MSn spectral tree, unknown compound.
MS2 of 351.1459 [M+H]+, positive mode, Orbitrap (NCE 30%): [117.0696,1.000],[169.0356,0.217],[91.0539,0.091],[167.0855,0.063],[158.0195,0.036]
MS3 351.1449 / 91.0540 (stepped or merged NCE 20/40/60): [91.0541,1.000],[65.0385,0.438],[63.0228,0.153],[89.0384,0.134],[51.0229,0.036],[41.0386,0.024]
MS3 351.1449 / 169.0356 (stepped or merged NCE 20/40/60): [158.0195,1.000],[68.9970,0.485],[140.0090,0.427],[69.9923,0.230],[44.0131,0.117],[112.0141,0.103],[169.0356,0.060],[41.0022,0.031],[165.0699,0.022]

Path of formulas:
C19H19N4O3+, minus C12H12N4O3 gives C7H7+
C19H19N4O3+, minus C14H14 gives C5H5N4O3+
1. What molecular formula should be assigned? C19H18N4O3
2. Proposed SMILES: O=C(NCCC(c1ccccc1)c1ccccc1)c1n[nH]c(=O)[nH]c1=O
